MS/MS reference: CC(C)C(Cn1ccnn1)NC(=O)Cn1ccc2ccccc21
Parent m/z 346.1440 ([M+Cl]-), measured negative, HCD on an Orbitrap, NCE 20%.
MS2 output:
strong (>30%): 310.167
medium (5-30%): 68.025 118.030 346.144
